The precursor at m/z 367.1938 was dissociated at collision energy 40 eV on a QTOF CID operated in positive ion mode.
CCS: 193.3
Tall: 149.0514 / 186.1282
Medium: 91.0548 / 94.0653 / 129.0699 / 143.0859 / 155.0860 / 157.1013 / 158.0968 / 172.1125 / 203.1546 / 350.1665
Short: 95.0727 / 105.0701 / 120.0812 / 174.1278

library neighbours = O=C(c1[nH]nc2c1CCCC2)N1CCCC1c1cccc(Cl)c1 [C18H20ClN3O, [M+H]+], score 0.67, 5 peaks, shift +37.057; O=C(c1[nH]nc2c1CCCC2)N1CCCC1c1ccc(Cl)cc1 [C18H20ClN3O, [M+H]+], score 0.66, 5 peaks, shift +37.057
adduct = [M+H]+
neutral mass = 366.1856
formula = C21H23FN4O
fragments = 186.1282 C13H16N+, 158.0968 C11H12N+, 149.0514 C8H6FN2+
smiles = NCC1(c2ccccc2)CCN(Cc2nc(-c3ccc(F)cc3)no2)CC1
